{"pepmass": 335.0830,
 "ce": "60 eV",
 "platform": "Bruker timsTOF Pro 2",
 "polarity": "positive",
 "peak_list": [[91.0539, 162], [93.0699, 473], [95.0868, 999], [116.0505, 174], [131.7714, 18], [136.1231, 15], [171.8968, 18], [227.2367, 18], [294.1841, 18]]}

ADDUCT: [M+H]+
NEUTRAL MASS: 334.0754
FORMULA: C13H19ClN2O4S
PRECURSOR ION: C13H20ClN2O4S+
SMILES: Cc1noc(Cl)c1CC(=O)NC1CCS(=O)(=O)C(C)(C)C1
NAME: 2-(5-chloro-3-methyl-1,2-oxazol-4-yl)-N-(2,2-dimethyl-1,1-dioxo-1lambda6-thian-4-yl)acetamide
